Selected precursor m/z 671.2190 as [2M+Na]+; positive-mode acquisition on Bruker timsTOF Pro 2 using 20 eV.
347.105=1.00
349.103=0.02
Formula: C15H20N2O4S
